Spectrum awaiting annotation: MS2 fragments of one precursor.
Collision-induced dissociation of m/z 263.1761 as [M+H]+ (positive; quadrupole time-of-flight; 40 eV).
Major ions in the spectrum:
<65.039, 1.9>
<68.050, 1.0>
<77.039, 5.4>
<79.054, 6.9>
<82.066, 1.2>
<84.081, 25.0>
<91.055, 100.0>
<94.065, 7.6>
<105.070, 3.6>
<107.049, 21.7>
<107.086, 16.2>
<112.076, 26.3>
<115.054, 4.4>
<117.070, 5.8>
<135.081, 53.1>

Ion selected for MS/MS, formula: C15H23N2O2+. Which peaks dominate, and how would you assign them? 135.081 C9H11O+, 112.076 C6H10NO+, 91.055 C7H7+. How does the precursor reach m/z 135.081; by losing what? C6H12N2O. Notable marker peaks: 91.055 = benzyl/tropylium; 84.081 = tetrahydropyridinium (piperidine type); 77.039 = phenyl. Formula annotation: C15H22N2O2. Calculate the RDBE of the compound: 6. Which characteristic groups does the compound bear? amide; secondary amine; benzene ring; piperidine. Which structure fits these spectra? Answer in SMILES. CCOc1ccccc1CNC(=O)C1CCNCC1.
